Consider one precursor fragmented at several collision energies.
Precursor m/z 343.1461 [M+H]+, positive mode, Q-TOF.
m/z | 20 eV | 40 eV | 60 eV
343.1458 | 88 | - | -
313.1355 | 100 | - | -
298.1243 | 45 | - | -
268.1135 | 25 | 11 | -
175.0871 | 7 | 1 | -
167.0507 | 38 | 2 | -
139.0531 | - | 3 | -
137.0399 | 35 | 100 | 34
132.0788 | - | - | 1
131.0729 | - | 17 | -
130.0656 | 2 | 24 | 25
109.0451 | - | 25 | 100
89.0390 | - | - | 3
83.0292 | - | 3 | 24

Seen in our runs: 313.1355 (C18H18FN2O2+) tops the low-energy scan, 109.0451 (C7H6F+) tops the high-energy scan.
fragments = 313.1355 C18H18FN2O2+; 298.1243 C18H17FNO2+; 268.1135 C17H15FNO+; 167.0507 C9H8FO2+; 137.0399 C8H6FO+; 131.0729 C9H9N+; 130.0656 C9H8N+; 109.0451 C7H6F+
formula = C19H19FN2O3
smiles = NC(=O)C1Cc2ccccc2CN1Cc1cc(F)cc2c1OCOC2
